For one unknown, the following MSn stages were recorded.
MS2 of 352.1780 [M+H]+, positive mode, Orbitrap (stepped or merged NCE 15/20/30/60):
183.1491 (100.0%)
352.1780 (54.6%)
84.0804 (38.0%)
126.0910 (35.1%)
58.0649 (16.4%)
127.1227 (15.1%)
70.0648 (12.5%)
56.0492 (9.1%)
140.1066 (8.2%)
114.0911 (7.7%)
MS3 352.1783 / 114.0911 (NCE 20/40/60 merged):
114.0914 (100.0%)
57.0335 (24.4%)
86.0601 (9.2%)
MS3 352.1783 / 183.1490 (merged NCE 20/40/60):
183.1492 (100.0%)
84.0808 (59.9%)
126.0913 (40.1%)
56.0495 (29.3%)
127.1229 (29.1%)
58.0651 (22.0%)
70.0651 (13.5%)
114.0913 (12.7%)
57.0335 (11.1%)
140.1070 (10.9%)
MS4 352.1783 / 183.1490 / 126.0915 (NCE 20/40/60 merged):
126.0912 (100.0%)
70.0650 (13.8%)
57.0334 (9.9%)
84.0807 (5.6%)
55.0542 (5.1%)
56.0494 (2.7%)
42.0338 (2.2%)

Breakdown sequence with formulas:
C18H27ClN3O2+, minus C12H15ClN2O gives C6H12NO+
C18H27ClN3O2+, minus C8H8ClNO gives C10H19N2O+, minus C3H7N gives C7H12NO+
{"formula": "C18H26ClN3O2", "smiles": "CCC(=O)N1CCCN(C(C)C(=O)Nc2cccc(Cl)c2C)CC1"}
